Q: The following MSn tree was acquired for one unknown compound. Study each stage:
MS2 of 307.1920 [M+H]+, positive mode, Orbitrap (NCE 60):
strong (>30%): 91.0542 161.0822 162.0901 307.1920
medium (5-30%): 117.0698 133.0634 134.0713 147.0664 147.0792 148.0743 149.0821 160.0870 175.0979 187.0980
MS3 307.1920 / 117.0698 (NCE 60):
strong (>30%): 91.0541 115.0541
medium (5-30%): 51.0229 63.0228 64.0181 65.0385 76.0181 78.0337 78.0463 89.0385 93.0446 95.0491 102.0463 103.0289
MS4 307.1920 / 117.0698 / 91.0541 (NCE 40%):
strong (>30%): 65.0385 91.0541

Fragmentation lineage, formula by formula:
C19H23N4+, minus C10H14N4 gives C9H9+, minus C2H2 gives C7H7+
What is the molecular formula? C19H22N4
2D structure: Cn1c(N2CCC(Cc3ccccc3)CC2)nc2cccnc21
